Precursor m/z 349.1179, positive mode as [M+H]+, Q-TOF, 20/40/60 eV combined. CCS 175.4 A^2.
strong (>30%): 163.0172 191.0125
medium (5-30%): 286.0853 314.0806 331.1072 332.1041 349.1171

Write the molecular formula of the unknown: C15H16F4N2O3
Annotation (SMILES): NC(=O)CC1(O)CCCN(C(=O)c2cc(F)cc(C(F)(F)F)c2)C1
